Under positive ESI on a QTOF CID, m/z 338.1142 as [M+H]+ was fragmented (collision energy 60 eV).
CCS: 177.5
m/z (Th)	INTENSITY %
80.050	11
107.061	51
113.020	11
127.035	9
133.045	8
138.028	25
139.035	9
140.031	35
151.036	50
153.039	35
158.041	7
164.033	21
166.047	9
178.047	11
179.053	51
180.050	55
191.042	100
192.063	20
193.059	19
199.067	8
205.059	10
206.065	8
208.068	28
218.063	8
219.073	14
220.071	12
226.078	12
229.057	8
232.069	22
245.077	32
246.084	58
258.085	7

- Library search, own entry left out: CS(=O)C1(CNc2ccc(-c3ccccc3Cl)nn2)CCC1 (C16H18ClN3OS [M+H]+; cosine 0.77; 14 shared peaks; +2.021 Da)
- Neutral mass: 337.1060
- Which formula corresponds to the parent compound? C16H17F2N3OS
- State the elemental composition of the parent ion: C16H18F2N3OS+
- SMILES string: CS(=O)C1(CNc2ccc(-c3c(F)cccc3F)nn2)CCC1
